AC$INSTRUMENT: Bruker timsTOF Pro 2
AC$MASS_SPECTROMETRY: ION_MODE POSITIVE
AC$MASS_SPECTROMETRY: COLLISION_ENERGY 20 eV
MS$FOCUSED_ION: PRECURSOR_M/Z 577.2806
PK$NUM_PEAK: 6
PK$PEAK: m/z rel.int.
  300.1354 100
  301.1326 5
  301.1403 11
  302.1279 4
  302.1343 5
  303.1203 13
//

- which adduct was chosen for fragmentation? [2M+Na]+
- Neutral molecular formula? C11H23N3O3S
- formula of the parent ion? C22H46N6NaO6S2+
- Fragment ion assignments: 300.1354 C11H23N3NaO3S+
